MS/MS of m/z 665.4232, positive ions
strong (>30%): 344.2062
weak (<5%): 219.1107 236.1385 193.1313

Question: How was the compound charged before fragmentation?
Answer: [2M+Na]+
Question: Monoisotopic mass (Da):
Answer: 321.2165
Question: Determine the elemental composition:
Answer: C16H27N5O2
Question: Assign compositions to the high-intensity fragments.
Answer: 344.2062 C16H27N5NaO2+, 219.1107 C10H16N2NaO2+
Question: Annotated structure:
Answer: C1CCC(C)N(C(=O)CCNC(=O)NC(C)c2cnn(C)c2)C1
Question: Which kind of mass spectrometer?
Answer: Bruker timsTOF Pro 2
Question: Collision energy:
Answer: 20/40/60 eV combined
Question: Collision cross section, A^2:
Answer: 257.4
